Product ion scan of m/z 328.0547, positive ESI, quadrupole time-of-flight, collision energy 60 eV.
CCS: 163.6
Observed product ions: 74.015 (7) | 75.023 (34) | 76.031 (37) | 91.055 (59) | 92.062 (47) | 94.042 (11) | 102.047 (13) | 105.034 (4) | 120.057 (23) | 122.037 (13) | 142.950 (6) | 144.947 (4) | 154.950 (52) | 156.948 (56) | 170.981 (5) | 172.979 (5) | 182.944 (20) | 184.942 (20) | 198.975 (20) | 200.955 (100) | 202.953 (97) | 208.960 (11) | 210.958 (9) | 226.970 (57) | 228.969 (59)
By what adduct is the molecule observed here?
[M+H]+
How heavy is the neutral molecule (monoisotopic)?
327.0470
Precursor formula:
C14H19BrNO3+
Give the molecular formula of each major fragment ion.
226.970 C9H8BrO2+; 200.955 C7H6BrO2+; 154.950 C6H4Br+; 92.062 C7H8+; 91.055 C7H7+
Deduce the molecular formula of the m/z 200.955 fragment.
C7H6BrO2+
What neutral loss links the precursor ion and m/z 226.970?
C5H11NO
Any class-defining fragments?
91.055 = benzyl/tropylium
Molecular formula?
C14H18BrNO3
Equivalents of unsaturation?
6
Which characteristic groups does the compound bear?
alcohol; tertiary amine; benzene ring; piperidine; aryl bromide
Identified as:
1-[(7-bromo-2,3-dihydro-1,4-benzodioxin-6-yl)methyl]piperidin-4-ol
Please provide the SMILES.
OC1CCN(Cc2cc3c(cc2Br)OCCO3)CC1
